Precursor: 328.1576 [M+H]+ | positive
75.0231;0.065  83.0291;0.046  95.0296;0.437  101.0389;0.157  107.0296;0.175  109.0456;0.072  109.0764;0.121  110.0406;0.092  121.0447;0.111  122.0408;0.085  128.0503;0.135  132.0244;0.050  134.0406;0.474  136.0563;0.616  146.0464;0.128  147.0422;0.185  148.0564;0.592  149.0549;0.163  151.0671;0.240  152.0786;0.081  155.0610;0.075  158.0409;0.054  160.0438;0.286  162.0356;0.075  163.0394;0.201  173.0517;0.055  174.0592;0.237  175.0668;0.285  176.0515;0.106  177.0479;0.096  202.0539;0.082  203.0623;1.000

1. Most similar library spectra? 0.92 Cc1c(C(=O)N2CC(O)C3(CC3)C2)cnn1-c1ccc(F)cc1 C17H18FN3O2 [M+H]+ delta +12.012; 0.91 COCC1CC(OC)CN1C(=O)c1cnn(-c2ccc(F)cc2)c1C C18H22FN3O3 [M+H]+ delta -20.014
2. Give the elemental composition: C17H18FN5O
3. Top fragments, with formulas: 203.0623 C11H8FN2O+; 160.0438 C9H5FN2+; 95.0296 C6H4F+
4. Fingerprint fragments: 109.0456 = fluorobenzyl
5. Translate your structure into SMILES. Cc1nn(C)c(C)c1NC(=O)c1cnn(-c2ccc(F)cc2)c1C
6. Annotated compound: 1-(4-fluorophenyl)-5-methyl-N-(1,3,5-trimethyl-1H-pyrazol-4-yl)-1H-pyrazole-4-carboxamide
7. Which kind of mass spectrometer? Bruker timsTOF Pro 2
8. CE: 60 eV
9. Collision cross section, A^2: 187.6
